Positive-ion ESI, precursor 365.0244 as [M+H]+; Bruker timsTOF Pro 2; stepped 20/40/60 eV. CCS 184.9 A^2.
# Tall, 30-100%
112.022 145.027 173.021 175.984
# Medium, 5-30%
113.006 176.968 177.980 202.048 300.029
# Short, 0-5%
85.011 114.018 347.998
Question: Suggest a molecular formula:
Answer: C13H11F3N2O3S2
Question: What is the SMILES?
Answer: NS(=O)(=O)c1ccc(CNC(=O)c2cccc(C(F)(F)F)c2)s1
